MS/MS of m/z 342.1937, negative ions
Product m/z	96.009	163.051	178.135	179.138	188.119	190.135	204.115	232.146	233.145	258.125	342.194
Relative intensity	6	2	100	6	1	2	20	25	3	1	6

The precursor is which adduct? [M-H]-
Calc. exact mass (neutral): 343.2008
Which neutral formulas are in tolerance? C18H25N5O2 (+0.4 ppm), C17H30ClN3O2 (-4.9 ppm), C11H30N5O5P (+7.3 ppm), C13H31FN3O4P (-7.7 ppm); 27 CHNOPSFCl formulas within 10 ppm
Suggest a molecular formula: C18H25N5O2
Parent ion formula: C18H24N5O2-
Annotate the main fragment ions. 232.146 C13H18N3O-; 204.115 C11H14N3O-; 178.135 C10H16N3-
Candidate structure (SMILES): O=C(CCc1nc(C2CC2)no1)Nc1cc(C2CCCCCC2)[nH]n1
Instrument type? Bruker timsTOF Pro 2
CE: 40 eV
CCS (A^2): 201.2
